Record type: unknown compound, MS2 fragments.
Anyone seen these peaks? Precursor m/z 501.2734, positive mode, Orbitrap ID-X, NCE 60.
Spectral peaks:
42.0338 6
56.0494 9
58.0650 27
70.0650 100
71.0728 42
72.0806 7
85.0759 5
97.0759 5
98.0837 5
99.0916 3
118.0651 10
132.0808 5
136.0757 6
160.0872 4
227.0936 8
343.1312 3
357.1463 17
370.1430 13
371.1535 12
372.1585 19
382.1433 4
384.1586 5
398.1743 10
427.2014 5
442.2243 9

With [M+H]+ as the ion type, we get M = 501.2734 - 1.0073 = 500.2661.
We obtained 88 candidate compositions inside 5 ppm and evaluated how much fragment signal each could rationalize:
C25H37N6O3P -0.7 ppm, 94%
C26H37ClN6O2 -1.1 ppm, 90%
C27H32N8O2 +2.6 ppm, 96%
Final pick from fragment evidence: C27H32N8O2, at +2.6 ppm, RDBE 16.
The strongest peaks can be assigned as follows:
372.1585 C20H18N7O+, loss of C7H15NO
357.1463 C20H17N6O+, loss of C7H16N2O
71.0728 C4H9N+, loss of C23H24N7O2
70.0650 C4H8N+, loss of C23H25N7O2
58.0650 C3H8N+, loss of C24H25N7O2
Can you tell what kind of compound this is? Piperazines
Pretty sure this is C=CCn1c(=O)c2cnc(Nc3ccc(N4CCN(C)CC4)cc3)nc2n1-c1cccc(C(C)(C)O)n1 - formula checks out as C27H32N8O2.
